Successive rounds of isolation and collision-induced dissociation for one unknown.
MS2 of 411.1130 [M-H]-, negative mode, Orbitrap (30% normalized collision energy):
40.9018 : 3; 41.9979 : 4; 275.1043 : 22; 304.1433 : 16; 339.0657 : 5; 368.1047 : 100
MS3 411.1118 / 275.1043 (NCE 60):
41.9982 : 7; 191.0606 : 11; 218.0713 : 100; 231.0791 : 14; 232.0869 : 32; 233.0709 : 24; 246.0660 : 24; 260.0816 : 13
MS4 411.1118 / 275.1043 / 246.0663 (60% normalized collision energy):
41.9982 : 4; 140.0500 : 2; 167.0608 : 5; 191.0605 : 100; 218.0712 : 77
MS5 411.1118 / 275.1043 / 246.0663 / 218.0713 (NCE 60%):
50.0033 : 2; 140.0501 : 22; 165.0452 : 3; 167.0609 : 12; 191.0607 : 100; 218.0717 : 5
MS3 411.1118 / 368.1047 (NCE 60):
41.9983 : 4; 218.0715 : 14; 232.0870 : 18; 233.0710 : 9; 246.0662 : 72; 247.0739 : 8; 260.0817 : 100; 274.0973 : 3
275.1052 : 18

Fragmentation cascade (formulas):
C20H19N4O4S-, minus CHNO gives C19H18N3O3S-
So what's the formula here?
C20H20N4O4S
What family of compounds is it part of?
Benzimidazoles
Canonical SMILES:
O=S1(=O)C(C(N)=O)=C(Nc2ccc3c(c2)n(CC)c(=O)n3CC)c2ccccc21
Annotated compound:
3-[(1,3-DIETHYL-2-OXO-2,3-DIHYDRO-1H-1,3-BENZIMIDAZOL-5-YL)AMINO]-1,1-DIOXO-1H-1-BENZOTHIOPHENE-2-CARBOXAMIDE
